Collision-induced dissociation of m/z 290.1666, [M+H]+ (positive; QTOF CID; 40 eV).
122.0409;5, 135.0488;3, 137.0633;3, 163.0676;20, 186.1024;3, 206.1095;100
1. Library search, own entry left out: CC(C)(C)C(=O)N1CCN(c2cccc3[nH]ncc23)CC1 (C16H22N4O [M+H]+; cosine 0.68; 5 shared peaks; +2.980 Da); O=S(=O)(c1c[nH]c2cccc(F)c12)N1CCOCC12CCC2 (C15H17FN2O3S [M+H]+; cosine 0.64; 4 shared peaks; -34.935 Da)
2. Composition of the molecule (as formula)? C16H20FN3O
3. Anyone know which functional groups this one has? amide, aniline nitrogen, nitrile, benzene ring, piperazine, aryl fluoride
4. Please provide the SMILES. CC(C)(C)C(=O)N1CCN(c2ccc(C#N)cc2F)CC1
